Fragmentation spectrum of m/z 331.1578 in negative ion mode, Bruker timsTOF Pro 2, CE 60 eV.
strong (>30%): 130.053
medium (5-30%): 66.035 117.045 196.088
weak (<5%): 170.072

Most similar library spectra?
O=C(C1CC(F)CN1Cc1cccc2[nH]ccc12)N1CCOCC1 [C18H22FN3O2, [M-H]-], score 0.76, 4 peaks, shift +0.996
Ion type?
[M-H]-
State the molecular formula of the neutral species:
C17H21FN4O2
What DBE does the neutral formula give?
9
Proposed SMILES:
O=C(C1CC(F)CN1Cc1ccc2cn[nH]c2c1)N1CCOCC1
